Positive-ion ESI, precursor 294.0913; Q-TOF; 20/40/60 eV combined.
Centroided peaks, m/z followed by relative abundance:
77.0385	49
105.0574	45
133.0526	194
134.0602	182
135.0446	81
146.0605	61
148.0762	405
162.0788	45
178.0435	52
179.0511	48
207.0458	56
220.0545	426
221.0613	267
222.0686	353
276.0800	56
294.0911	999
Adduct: [M+H]+
Formula: C13H15N3O3S
Smiles: COc1ccc(-c2nnc(SC(C)C(=O)O)n2C)cc1
